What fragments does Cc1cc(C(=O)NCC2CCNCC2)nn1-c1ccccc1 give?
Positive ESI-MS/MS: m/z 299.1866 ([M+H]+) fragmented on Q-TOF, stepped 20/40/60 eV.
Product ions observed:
<pre>
(299.1875; 100)
(185.0722; 96)
(98.0973; 26)
(116.0504; 14)
(89.0392; 11)
(142.0547; 7)
(130.0662; 6)
(144.0454; 5)
</pre>
Collision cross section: 175.5
